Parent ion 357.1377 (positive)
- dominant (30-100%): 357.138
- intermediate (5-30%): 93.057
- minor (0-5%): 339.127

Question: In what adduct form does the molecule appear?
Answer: [M+H]+
Question: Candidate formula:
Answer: C18H20N4O2S
Question: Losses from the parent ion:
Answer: H2O (water) to 339.127
Question: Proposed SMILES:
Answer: CCCc1cnc2c(c1SCc1ccccn1)c(=O)n(C)c(=O)n2C
Question: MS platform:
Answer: Orbitrap ID-X
Question: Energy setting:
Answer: NCE 20%
